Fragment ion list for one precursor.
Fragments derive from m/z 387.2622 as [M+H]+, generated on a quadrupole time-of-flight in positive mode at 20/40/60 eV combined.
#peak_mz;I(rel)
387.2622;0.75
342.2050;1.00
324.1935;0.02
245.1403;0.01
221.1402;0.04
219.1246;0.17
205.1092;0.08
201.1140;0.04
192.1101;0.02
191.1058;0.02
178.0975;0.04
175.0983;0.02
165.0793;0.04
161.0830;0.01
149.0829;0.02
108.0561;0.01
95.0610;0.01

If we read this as [M+H]+, the neutral should be 387.2622 - 1.0073 = 386.2549 Da.
formula_candidates=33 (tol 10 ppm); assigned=C19H30N8O; error=+1.7 ppm; rdbe=9
The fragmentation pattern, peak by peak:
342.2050 C17H24N7O+, loss of dimethylamine or ethylamine (C2H7N)
221.1402 C11H17N4O+, loss of C8H14N4
219.1246 C11H15N4O+, loss of C8H16N4
205.1092 C10H13N4O+, loss of C9H18N4
201.1140 C11H13N4+, loss of C8H18N4O
178.0975 C9H12N3O+, loss of C10H19N5
165.0793 C7H9N4O+, loss of C12H22N4
The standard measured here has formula C19H30N8O and structure CN(C)CC1CC(O)CN1c1cc(N2CCN(c3cnn(C)c3)CC2)ncn1.
